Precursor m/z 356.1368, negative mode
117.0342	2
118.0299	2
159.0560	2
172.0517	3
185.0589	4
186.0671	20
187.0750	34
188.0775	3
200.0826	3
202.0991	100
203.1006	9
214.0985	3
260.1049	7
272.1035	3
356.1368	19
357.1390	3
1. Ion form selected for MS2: [M-H]-
2. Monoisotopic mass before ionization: 357.1437
3. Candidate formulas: C14H28FNO4S2 (-0.8 ppm), C17H19N5O4 (+1.0 ppm), C9H20F5N5O4 (+1.5 ppm), C15H24N3O5P (-3.6 ppm), C14H29ClNO5P (-8.7 ppm); 66 CHNOPSFCl formulas within 10 ppm
4. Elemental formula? C17H19N5O4
5. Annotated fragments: 260.1049 C13H14N3O3-, 202.0991 C11H12N3O-, 186.0671 C10H8N3O-
6. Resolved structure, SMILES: c1(-c2cc(NC(=O)COCc3nc(C)no3)n(C)n2)cccc(OC)c1
7. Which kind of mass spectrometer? Bruker timsTOF Pro 2
8. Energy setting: stepped 20/40/60 eV
9. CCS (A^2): 208.7
